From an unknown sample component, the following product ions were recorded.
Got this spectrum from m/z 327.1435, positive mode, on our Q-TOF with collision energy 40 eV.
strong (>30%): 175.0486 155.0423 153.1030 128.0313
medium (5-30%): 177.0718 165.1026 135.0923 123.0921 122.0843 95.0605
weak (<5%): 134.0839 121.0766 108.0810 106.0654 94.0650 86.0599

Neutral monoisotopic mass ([M+H]+): 327.1435 - 1.0073 = 326.1362 Da
Elemental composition C15H17F3N4O (+2.4 ppm, RDBE 8), picked from 46 formulas within 10 ppm.
Identify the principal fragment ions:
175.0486 C7H6F3N2+, loss of C8H12N2O
165.1026 C9H13N2O+, loss of C6H5F3N2
153.1030 C8H13N2O+, loss of C7H5F3N2
123.0921 C7H11N2+, loss of C8H7F3N2O
122.0843 C7H10N2+, loss of C8H8F3N2O
Fragments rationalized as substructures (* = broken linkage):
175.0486 *CNc1ncccc1C(F)(F)F
165.1026 *CC1CCOC1c1ccnn1C
153.1030 *C1CCOC1c1ccnn1C
The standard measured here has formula C15H17F3N4O and structure Cn1nccc1C1OCCC1CNc1ncccc1C(F)(F)F.
Other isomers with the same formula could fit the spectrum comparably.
